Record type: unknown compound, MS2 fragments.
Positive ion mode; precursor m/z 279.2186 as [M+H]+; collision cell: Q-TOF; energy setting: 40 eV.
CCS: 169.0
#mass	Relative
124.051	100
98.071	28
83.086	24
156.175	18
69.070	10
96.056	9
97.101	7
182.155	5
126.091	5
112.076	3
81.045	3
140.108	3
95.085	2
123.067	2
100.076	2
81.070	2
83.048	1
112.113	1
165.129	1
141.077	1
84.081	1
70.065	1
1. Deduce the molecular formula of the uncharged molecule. C15H26N4O
2. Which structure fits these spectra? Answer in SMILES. CC(C)CC1CCCCCN1C(=O)Nc1ccn(C)n1
